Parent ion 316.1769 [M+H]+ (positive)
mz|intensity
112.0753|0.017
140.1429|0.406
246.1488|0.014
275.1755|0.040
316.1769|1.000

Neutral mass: 315.1695. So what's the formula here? C16H21N5O2. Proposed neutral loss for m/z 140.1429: C7H4N4O2. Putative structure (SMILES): c1(=O)[nH]c2ncncc2nc1C(=O)N1CCC(C(C)(C)C)CC1. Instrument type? Orbitrap ID-X. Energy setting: 20% (normalized).
